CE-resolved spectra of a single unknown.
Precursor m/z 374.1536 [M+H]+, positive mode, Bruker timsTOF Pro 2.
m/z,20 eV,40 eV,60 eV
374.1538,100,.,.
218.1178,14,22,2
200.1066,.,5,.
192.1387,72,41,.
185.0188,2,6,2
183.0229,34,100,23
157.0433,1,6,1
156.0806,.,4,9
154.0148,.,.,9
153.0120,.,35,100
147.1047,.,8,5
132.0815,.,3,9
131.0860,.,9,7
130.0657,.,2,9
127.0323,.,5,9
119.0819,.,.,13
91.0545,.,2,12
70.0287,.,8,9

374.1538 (C19H24N3O3S+) dominates at low energy and 153.0120 (C6H5N2OS+) at high energy.
Question: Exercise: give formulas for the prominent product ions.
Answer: 218.1178 C13H16NO2+; 192.1387 C12H18NO+; 153.0120 C6H5N2OS+; 91.0545 C7H7+
Question: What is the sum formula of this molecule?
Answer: C19H23N3O3S
Question: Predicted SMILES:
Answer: CCc1ccc(C2CN(C(=O)Nc3nc4c(s3)COCC4)CCO2)cc1
